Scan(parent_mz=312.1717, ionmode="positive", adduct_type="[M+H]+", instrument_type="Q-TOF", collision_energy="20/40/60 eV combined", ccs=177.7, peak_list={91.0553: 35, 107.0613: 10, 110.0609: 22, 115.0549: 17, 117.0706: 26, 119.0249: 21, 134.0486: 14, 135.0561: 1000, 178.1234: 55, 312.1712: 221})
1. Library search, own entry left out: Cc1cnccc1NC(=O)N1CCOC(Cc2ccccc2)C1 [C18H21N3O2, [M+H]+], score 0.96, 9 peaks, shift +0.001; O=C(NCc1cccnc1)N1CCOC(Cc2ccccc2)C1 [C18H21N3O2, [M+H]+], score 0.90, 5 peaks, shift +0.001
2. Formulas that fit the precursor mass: C9H23FN7O2P (+3.0 ppm), C18H21N3O2 (+3.4 ppm), C15H25ClF3N (+5.3 ppm), C13H19F2N7 (-8.3 ppm); 26 CHNOPSFCl formulas within 10 ppm
3. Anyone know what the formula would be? C18H21N3O2
4. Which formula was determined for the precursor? C18H22N3O2+
5. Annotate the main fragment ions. 178.1234 C11H16NO+; 135.0561 C7H7N2O+; 91.0553 C7H7+
6. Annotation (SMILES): Cc1cc(NC(=O)N2CCOC(Cc3ccccc3)C2)ccn1
